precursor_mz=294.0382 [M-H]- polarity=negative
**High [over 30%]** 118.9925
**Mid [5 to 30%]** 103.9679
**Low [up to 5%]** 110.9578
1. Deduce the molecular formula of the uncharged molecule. C12H13N3O2S2
2. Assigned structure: CS(=O)(=O)Nc1nnc(C2(c3ccccc3)CC2)s1
3. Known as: N-[5-(1-phenylcyclopropyl)-1,3,4-thiadiazol-2-yl]methanesulfonamide
4. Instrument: Bruker timsTOF Pro 2
5. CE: 40 eV
